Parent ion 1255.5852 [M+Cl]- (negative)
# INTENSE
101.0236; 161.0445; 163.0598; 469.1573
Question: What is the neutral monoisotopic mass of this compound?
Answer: 1220.6190
Question: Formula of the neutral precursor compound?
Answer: C59H96O26
Question: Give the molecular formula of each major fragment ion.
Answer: 163.0598 C6H11O5-; 161.0445 C6H9O5-; 101.0236 C4H5O3-
Question: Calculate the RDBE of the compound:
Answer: 12
Question: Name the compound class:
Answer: Lipids and lipid-like molecules / Prenol lipids
Question: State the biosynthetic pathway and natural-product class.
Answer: Terpenoids > Triterpenoids > Oleanane triterpenoids
Question: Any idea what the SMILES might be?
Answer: CC1OC(OC2C(CO)OC(OCC3OC(OC(=O)C45CCC(C)(C)CC4C4=CCC6C7(C)CCC(OC8OCC(O)C(O)C8OC8OC(CO)C(O)C(O)C8O)C(C)(C)C7CCC6(C)C4(C)CC5)C(O)C(O)C3O)C(O)C2O)C(O)C(O)C1O
Question: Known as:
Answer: Ciwujianoside A1
Question: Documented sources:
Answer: Eleutherococcus senticosus, Anemone flaccida and others
Question: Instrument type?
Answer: Orbitrap ID-X
Question: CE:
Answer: NCE 20/30/60 merged
